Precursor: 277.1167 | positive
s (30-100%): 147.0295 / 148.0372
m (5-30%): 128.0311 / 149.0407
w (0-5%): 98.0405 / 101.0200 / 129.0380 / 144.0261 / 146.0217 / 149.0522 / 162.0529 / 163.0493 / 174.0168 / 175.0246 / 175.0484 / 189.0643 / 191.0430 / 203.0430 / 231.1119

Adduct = [M+H]+
Neutral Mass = 276.1086
Candidate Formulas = C12H15F3N2O2 (+3.1 ppm), C14H16N2O4 (-5.7 ppm), C14H22ClFS (-7.4 ppm), C9H19F3N2O2S (-9.1 ppm), C7H18F2N4O3S (+9.6 ppm); 22 CHNOPSFCl formulas within 10 ppm
Formula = C12H15F3N2O2
Name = N-(2-hydroxy-3-methylbutyl)-3-(trifluoromethyl)pyridine-4-carboxamide
Smiles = CC(C)C(O)CNC(=O)c1ccncc1C(F)(F)F
Instrument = Bruker timsTOF Pro 2
Collision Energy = 40 eV
Ccs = 164.2
